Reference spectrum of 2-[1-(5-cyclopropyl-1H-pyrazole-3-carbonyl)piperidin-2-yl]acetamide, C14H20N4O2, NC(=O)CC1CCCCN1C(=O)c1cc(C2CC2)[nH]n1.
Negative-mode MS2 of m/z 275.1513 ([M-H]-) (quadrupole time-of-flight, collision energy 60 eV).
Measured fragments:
65.0147 10
66.0357 5
93.0343 6
107.0614 100
132.0567 21
